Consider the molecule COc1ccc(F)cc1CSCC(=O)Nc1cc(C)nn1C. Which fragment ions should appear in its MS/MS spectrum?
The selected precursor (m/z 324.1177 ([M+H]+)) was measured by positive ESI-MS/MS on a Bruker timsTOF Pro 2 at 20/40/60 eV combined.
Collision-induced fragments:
Peak: 324.1186 / 999 (C15H19FN3O2S+); Peak: 109.0459 / 412 (C7H6F+); Peak: 139.0567 / 306 (C8H11S+); Peak: 112.0879 / 238 (C5H10N3+);
Peak: 138.0671 / 145; Peak: 83.0304 / 59 (C5H4F+); Peak: 111.0620 / 47 (C7H8F+); Peak: 124.0879 / 36;
Peak: 97.0650 / 35; Peak: 95.0617 / 24
